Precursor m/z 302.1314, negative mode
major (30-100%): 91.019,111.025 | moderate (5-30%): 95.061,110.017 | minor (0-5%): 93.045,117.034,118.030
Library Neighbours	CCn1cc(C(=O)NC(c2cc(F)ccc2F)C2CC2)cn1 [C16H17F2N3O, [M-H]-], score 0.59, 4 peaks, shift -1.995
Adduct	[M-H]-
Neutral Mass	303.1383
Formula	C16H18FN3O2
Fragments	111.025 C6H4FO-, 95.061 C5H7N2-, 91.019 C6H3O-
Smiles	Cc1c(C2CCCN2C(=O)c2c(O)cccc2F)cnn1C
Instrument	Bruker timsTOF Pro 2
Collision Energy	60 eV
Ccs	169.5
